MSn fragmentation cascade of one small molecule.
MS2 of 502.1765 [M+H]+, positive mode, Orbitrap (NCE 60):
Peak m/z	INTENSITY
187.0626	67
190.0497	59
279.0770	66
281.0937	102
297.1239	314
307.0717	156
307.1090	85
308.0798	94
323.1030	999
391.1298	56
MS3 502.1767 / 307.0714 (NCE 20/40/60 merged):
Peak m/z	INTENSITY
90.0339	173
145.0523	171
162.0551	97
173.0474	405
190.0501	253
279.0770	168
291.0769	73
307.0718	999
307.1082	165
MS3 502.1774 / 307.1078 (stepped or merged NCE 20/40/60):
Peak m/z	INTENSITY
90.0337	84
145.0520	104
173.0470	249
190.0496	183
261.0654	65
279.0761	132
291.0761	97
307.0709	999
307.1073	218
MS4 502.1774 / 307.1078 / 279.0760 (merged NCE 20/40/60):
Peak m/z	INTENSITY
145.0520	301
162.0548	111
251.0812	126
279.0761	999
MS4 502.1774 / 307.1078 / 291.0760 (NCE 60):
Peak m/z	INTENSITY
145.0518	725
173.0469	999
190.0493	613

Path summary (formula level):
C28H25FN3O5+, minus C11H14FNO gives C17H11N2O4+
C28H25FN3O5+, minus C10H10FNO2 gives C18H15N2O3+, minus C2H4 gives C16H11N2O3+
C28H25FN3O5+, minus C10H10FNO2 gives C18H15N2O3+, minus CH4 gives C17H11N2O3+
Question: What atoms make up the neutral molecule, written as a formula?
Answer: C28H24FN3O5
Question: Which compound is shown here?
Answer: Cabozantinib
Question: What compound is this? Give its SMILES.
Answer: COc1cc2nccc(Oc3ccc(NC(=O)C4(C(=O)Nc5ccc(F)cc5)CC4)cc3)c2cc1OC
